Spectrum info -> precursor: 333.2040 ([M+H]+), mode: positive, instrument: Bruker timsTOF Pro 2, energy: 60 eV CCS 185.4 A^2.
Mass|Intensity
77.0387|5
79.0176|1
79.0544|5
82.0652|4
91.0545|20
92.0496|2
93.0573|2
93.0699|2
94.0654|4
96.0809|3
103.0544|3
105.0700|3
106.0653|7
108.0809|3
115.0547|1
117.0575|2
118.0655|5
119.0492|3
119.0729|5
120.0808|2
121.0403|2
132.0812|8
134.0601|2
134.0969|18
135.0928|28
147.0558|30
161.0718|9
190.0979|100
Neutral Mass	332.1961
Precursor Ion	C16H25N6O2+
Fragments	190.0979 C10H12N3O+, 161.0718 C9H9N2O+, 147.0558 C8H7N2O+, 135.0928 C8H11N2+, 106.0653 C7H8N+
Formula	C16H24N6O2
Groups	amide, tertiary amine, piperidine, pyrazole
Smiles	CC(C)(C)c1noc(CN2CCCC(c3cc(C(N)=O)[nH]n3)C2)n1
